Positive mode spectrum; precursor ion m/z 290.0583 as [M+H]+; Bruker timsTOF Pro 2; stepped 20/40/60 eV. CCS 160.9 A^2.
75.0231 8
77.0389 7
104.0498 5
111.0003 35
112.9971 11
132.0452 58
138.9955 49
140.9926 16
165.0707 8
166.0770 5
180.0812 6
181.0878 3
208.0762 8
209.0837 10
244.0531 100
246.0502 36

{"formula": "C15H12ClNO3", "diagnostic_ions": "77.0389 = phenyl", "smiles": "O=C(O)Cc1cccc(NC(=O)c2ccccc2Cl)c1"}
